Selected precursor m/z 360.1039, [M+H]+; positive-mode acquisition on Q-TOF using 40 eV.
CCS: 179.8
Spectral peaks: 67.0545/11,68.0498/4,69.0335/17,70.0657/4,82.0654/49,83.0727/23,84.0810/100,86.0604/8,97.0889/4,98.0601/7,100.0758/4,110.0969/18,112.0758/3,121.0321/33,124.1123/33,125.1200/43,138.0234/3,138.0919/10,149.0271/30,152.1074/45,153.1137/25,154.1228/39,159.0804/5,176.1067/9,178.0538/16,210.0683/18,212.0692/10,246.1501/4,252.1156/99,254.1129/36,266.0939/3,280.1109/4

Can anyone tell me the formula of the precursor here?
C16H23ClNO4S+
Major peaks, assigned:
252.1156 C14H19ClNO+, 154.1228 C9H16NO+, 152.1074 C9H14NO+, 125.1200 C8H15N+, 124.1123 C8H14N+, 121.0321 C4H9O2S+, 84.0810 C5H10N+, 82.0654 C5H8N+
Suggest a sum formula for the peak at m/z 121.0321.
C4H9O2S+
Name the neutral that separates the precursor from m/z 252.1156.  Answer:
C2H4O3S
Formula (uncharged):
C16H22ClNO4S
How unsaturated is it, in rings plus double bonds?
6
Which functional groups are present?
amide, benzene ring, piperidine, aryl chloride
Deduced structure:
C1CC(Oc2ccccc2Cl)CCN1C(=O)C(C)(C)S(C)(=O)=O
